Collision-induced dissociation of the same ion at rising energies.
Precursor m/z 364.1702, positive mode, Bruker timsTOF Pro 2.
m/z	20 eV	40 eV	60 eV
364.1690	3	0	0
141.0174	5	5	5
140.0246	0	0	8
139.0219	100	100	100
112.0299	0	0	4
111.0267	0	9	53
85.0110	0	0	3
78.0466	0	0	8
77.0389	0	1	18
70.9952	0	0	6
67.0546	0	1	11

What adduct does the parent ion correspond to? [M+H]+. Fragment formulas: 139.0219 C7H7OS+, 111.0267 C6H7S+, 77.0389 C6H5+, 67.0546 C5H7+. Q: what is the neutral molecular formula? C18H25N3O3S. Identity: 2,5-dimethyl-N-[(oxan-4-yl)[3-(propan-2-yl)-1,2,4-oxadiazol-5-yl]methyl]thiophene-3-carboxamide. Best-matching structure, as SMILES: Cc1cc(C(=O)NC(c2nc(C(C)C)no2)C2CCOCC2)c(C)s1.
